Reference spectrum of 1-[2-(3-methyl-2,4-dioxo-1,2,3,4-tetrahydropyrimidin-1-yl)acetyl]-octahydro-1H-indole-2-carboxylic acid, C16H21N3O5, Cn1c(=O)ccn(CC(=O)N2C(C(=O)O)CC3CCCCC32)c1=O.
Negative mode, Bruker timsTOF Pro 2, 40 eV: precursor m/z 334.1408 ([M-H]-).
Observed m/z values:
> 30 %: [168.1031, 125.0351, 233.1296]
5–30 %: [108.0085, 248.1402, 139.0513]
≤ 5 %: [99.0196, 82.0289, 190.1236, 231.1138, 80.0135]
